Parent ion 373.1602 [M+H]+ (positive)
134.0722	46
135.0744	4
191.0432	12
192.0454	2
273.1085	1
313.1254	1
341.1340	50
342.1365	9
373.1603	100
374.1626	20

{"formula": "C15H19F3N6O2", "rdbe": "8", "groups": "amide, methoxy, pyrazole, trifluoromethyl", "smiles": "COCc1nc2n(n1)CC(NC(=O)c1cn(CC(F)(F)F)nc1C)CC2", "instrument": "Bruker timsTOF Pro 2", "collision_energy": "20 eV", "ccs": "189.4"}
